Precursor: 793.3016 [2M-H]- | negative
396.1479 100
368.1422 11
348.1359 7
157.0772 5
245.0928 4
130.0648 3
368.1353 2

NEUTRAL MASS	397.1550
FORMULA	C20H20FN5O3
PRECURSOR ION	C40H39F2N10O6-
FRAGMENTS	396.1479 C20H19FN5O3-; 157.0772 C10H9N2-
SMILES	Cc1c(NC(=O)C2CC(=O)N(Cc3ccco3)C2)nnn1Cc1ccccc1F
INSTRUMENT	Bruker timsTOF Pro 2
COLLISION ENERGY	20/40/60 eV combined
CCS	274.3
